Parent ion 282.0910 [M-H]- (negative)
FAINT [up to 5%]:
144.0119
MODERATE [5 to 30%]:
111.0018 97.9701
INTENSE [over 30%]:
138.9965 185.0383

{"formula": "C12H17N3O3S", "rdbe": "6", "groups": "ester, urea, thiazole", "smiles": "CCOC(=O)c1sc(NC(=O)NCC2CC2)nc1C", "instrument": "Orbitrap ID-X", "collision_energy": "30% (normalized)"}
